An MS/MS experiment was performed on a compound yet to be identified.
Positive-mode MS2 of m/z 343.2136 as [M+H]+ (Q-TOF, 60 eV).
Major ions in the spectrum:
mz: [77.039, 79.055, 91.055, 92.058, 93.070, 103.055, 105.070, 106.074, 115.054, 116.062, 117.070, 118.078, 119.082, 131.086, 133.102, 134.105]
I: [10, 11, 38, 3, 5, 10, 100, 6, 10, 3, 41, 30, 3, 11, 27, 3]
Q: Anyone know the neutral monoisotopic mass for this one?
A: 342.2056
Q: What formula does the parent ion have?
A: C19H27N4O2+
Q: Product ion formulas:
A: 117.070 C9H9+; 105.070 C8H9+; 91.055 C7H7+
Q: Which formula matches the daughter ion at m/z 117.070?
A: C9H9+
Q: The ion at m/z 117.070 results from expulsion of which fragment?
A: C10H18N4O2
Q: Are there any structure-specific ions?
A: 91.055 = benzyl/tropylium; 77.039 = phenyl
Q: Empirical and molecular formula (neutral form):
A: C19H26N4O2
Q: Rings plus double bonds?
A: 9
Q: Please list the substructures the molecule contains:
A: tertiary amine; aniline nitrogen; benzene ring; piperazine; pyrimidine
Q: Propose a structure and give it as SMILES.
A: n1(C)c(=O)cc(N2CCN(Cc3ccc(C(C)C)cc3)CC2)[nH]c1=O
